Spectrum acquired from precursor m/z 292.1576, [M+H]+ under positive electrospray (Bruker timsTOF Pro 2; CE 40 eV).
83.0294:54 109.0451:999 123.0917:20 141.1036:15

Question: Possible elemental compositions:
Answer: C11H19F2N5O2 (-1.2 ppm), C14H18FN5O (+2.7 ppm), C14H26FNS2 (+4.3 ppm), C15H27Cl2N (-5.9 ppm); 16 CHNOPSFCl formulas within 10 ppm
Question: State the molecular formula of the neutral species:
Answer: C14H18FN5O
Question: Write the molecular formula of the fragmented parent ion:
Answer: C14H19FN5O+
Question: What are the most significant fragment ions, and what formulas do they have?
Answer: 109.0451 C7H6F+
Question: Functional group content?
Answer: alcohol; benzene ring; piperidine; aryl fluoride
Question: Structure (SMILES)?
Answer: c1ccc(F)c(Cn2nnnc2N2CCC(CO)CC2)c1
